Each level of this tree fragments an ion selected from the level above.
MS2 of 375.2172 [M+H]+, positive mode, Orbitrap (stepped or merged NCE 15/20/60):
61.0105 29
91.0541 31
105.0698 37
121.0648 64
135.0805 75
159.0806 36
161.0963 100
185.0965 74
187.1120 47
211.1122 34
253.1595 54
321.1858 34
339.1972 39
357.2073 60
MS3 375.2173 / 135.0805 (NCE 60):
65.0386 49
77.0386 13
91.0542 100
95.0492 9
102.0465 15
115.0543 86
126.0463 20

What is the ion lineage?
C22H31O5+, minus C13H20O4 gives C9H11O+
1. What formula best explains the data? C22H30O5
2. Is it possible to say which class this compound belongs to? Lipids and lipid-like molecules > Steroids and steroid derivatives > Hydroxysteroids
3. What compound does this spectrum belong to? methylprednisolone
4. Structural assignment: OCC(=O)C1(O)CCC2C3CC(C)C4=CC(=O)C=CC4(C)C3C(O)CC21C
